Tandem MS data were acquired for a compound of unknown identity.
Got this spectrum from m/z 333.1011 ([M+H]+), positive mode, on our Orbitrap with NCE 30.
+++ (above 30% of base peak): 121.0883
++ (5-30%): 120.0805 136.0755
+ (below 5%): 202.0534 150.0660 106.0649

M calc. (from [M+H]+): 333.1011 - 1.0073 = 332.0938 Da
5 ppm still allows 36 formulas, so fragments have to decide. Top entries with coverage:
C15H16N4O3S -1.5 ppm, 100%
C13H10F2N8O -2.2 ppm, 100%
C15H14ClFN6 -4.3 ppm, 100%
Fragment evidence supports C15H16N4O3S and C13H10F2N8O equally; accepted formula C15H16N4O3S at -1.5 ppm with RDBE 10.
So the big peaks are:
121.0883 C8H11N+, loss of C7H6N3O3S
120.0805 C8H10N+, loss of C7H7N3O3S
Output: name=N-(3,4-DIMETHYLPHENYL)-2-METHYL-1-OXO-1H,2H-PYRROLO[1,2-D][1,2,4]TRIAZINE-7-SULFONAMIDE; formula=C15H16N4O3S; smiles=Cc1ccc(NS(=O)(=O)c2cc3c(=O)n(C)ncn3c2)cc1C
